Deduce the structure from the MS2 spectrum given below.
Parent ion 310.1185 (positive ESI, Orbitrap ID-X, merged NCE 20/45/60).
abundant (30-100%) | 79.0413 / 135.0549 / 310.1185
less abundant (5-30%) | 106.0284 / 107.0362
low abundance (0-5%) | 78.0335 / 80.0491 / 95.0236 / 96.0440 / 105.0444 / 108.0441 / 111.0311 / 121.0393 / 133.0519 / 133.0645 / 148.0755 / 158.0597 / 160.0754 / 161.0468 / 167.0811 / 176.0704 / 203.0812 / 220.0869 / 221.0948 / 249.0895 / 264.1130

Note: [M+H]+ assumed; M = 310.1185 - 1.0073 = 309.1112 Da.
The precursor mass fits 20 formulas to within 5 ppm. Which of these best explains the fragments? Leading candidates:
C17H15N3O3 -0.4 ppm, 100%
C8H17FN7O3P -0.7 ppm, 100%
C11H16N7O2P +3.0 ppm, 98%
C14H16FN3O4 -4.1 ppm, 97%
C10H12FN9O2 +4.6 ppm, 98%
Result: C17H15N3O3 (-0.4 ppm, RDBE 12). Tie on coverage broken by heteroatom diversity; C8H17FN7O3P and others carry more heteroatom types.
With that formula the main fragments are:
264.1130 C16H14N3O+, loss of CH2O2
135.0549 C7H7N2O+, loss of C10H9NO2
133.0519 C8H7NO+, loss of C9H9N2O2
107.0362 C6H5NO+, loss of C11H11N2O2
106.0284 C6H4NO+, loss of C11H12N2O2
79.0413 C5H5N+, loss of C12H11N2O3
78.0335 C5H4N+, loss of C12H12N2O3
What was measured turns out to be COc1ccc(-c2cc(CNC(=O)c3ccncc3)no2)cc1, i.e. C17H15N3O3.
